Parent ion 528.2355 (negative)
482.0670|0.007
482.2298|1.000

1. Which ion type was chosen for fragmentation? [M+HCOO]-
2. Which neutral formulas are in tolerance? C26H33N3O6 (+0.7 ppm), C13H32F3N9O7 (-0.8 ppm), C19H30F5N7O2 (-1.7 ppm), C18H37F4N3O5S (-3.5 ppm); 85 CHNOPSFCl formulas within 5 ppm
3. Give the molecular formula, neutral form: C26H33N3O6
4. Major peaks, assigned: 482.2298 C26H32N3O6-
5. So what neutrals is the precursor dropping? CH2O2 (formic acid from the adduct) to 482.2298
6. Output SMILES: O=C(c1[nH]c(C)c(C(=O)OCC)c1C)N1CCC(C(C)C(=O)NCc2ccc3c(c2)OCO3)CC1
7. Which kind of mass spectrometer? Orbitrap ID-X
8. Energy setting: NCE 15%
